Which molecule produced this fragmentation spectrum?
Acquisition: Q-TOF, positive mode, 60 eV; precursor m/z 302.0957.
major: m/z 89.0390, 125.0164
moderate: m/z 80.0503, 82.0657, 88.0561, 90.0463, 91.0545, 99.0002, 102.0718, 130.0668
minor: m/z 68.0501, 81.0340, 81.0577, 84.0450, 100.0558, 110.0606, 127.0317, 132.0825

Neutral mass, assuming [M+H]+: 302.0957 - 1.0073 = 301.0884 Da.
44 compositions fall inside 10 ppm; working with C14H17ClFNO3 (+1.1 ppm; RDBE 6).
Interpreting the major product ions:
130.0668 C6H9FNO+, loss of C8H9ClO2
91.0545 C7H7+, loss of C7H11ClFNO3
89.0390 C7H5+, loss of C7H13ClFNO3
88.0561 C4H7FN+, loss of C10H11ClO3
82.0657 C5H8N+, loss of C9H10ClFO3
Annotation: C1(CO)CC(F)CN1C(=O)COc1ccc(Cl)cc1C, C14H17ClFNO3
